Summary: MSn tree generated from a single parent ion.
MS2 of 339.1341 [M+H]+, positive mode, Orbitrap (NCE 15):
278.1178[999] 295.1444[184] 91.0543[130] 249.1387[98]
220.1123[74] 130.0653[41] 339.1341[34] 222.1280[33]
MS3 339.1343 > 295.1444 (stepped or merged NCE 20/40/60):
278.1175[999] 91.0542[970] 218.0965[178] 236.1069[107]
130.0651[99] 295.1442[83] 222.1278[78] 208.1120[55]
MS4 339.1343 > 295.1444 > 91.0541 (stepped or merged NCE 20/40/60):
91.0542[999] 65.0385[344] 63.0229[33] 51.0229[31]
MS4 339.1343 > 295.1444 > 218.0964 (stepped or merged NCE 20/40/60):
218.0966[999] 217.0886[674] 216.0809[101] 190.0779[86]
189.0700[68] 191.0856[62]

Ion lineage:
C19H19N2O4+ -(CO2)-> C18H19N2O2+ -(C11H12N2O2)-> C7H7+
Q: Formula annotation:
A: C19H18N2O4
Q: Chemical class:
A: Indoles and derivatives / Indolyl carboxylic acids and derivatives
Q: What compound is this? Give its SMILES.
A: c12ccccc1[nH]cc2CC(NC(=O)OCc1ccccc1)C(=O)O
